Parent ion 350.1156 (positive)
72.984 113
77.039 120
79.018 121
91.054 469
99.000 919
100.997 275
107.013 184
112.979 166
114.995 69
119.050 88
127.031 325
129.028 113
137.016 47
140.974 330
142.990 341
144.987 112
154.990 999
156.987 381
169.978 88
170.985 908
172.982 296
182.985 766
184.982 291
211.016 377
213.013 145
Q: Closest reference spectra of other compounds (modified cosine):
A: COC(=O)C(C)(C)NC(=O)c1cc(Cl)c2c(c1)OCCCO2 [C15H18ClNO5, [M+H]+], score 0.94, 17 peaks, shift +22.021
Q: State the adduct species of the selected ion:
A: [M+H]+
Q: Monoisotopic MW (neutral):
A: 349.1081
Q: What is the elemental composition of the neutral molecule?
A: C18H20ClNO4
Q: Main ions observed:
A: 211.016 C10H8ClO3+; 182.985 C8H4ClO3+; 170.985 C7H4ClO3+; 154.990 C7H4ClO2+; 142.990 C6H4ClO2+; 140.974 C6H2ClO2+; 99.000 C5H4Cl+; 91.054 C7H7+
Q: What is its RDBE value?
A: 9
Q: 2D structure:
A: C#CC(NC(=O)c1cc(Cl)c2c(c1)OCCCO2)C1CCOCC1
Q: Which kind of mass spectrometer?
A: Bruker timsTOF Pro 2
Q: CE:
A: 60 eV
Q: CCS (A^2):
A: 183.1
